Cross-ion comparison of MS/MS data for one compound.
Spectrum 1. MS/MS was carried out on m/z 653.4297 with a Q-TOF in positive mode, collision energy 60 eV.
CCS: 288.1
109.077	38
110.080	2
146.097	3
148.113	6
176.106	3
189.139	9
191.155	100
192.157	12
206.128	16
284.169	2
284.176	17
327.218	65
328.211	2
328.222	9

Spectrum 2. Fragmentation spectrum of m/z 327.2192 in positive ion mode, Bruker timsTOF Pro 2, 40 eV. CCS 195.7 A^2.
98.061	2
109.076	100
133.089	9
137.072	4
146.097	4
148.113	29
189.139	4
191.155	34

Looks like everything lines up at 326.2112 from 653.4297 as [2M+H]+, 326.2119 from 327.2192 as [M+H]+ neutral.
Question: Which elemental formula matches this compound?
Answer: C19H26N4O
Question: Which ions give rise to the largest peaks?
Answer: from the [2M+H]+ precursor, 327.218 C19H27N4O+, 284.176 C17H22N3O+, 206.128 C11H16N3O+, 191.155 C12H19N2+, 109.077 C6H9N2+
Question: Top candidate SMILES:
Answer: Cc1cccc(N2CCN(C(=O)Cc3c(C)n[nH]c3C)CC2)c1C
